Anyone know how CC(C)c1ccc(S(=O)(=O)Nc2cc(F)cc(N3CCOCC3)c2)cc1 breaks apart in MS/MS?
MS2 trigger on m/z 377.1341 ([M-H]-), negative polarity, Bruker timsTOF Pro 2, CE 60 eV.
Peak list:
361.102 : 1000 C18H18FN2O3S-
195.094 : 352 C10H12FN2O-
297.140 : 333
317.075 : 175
183.048 : 175 C9H11O2S-
303.060 : 155
267.130 : 154
194.086 : 153
151.067 : 147 C8H8FN2-
319.091 : 139
253.114 : 137
143.061 : 127 C9H7N2-
331.091 : 112 C17H16FN2O2S-
221.108 : 106
251.099 : 81
144.069 : 73
304.071 : 69 C15H13FN2O2S-
131.061 : 62 C8H7N2-
126.036 : 60
315.061 : 58 C16H12FN2O2S-
